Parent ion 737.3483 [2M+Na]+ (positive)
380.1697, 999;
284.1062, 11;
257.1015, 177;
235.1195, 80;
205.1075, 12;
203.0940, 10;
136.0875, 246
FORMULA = C18H23N5O3
SMILES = c12c(C(=O)N3CC(OC)CC3c3nc(C4CC4)n[nH]3)noc1CCCC2
INSTRUMENT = Bruker timsTOF Pro 2
COLLISION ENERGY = 60 eV
CCS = 274.3
